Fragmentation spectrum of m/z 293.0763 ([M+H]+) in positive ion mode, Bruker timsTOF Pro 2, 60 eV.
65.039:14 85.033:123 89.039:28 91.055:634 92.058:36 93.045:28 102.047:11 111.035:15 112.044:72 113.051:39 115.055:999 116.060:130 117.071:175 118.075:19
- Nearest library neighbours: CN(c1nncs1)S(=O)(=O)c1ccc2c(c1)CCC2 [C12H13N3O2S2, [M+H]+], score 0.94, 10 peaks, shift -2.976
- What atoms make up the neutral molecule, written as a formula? C14H13FN2O2S
- MS2 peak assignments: 113.051 C5H6FN2+
- What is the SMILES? c1nccc(NS(=O)(=O)c2ccc3c(c2)CCC3)c1F
